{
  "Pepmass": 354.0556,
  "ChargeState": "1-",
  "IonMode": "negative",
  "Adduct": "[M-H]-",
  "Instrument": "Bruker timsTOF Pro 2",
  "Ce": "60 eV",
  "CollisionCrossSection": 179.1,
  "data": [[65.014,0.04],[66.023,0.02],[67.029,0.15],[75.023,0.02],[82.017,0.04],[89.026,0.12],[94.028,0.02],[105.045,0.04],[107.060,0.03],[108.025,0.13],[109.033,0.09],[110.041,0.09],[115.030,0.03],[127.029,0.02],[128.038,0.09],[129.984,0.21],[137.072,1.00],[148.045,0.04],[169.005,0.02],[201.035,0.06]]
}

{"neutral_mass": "355.0638", "fragments": "137.072 C7H9N2O-; 129.984 C3H2N2O2S-; 67.029 C3H3N2-", "formula": "C14H14FN3O5S", "rdbe": "9", "smiles": "O=C(O)c1cc(NS(=O)(=O)c2cnn(C3CCOC3)c2)ccc1F"}
